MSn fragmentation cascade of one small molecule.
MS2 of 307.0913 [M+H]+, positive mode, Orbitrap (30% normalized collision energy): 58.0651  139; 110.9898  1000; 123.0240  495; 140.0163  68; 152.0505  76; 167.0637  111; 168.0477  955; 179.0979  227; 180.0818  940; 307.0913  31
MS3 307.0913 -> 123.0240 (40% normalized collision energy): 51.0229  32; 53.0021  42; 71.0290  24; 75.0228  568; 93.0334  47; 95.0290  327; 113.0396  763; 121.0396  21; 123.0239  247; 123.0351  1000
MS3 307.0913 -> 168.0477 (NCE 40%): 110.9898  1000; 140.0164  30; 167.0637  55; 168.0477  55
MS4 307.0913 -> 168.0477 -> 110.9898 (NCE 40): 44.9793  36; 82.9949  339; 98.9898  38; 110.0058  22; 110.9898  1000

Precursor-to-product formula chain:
C15H16FN2O2S+ -(C8H12N2OS)-> C7H4FO+
C15H16FN2O2S+ -(C7H6FNO)-> C8H10NOS+ -(C3H7N)-> C5H3OS+
What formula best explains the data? C15H15FN2O2S
Elucidated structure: O=C(NCCCNC(=O)c1ccccc1F)c1cccs1
Chemical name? N-(3-{[(2-fluorophenyl)carbonyl]amino}propyl)thiophene-2-carboxamide
